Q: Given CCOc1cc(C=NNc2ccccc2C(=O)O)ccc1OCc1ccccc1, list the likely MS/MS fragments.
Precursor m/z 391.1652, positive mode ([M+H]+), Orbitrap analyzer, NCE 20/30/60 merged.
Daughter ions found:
91.0540 100 C7H7+
94.0650 18 C6H8N+
119.0364 18 C7H5NO+
120.0443 23 C7H6NO+
137.0471 47 C7H7NO2+
138.0550 29 C7H8NO2+
181.0648 14 C13H9O+
254.1176 78 C16H16NO2+
